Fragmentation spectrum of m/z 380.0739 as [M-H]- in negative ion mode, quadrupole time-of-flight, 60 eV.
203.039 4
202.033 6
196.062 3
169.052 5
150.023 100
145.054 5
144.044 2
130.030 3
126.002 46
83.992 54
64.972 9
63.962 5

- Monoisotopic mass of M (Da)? 381.0817
- Elemental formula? C16H19N3O4S2
- Give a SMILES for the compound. CC(NC(=O)c1cccc(S(=O)(=O)N2CCOCC2)c1)c1cncs1
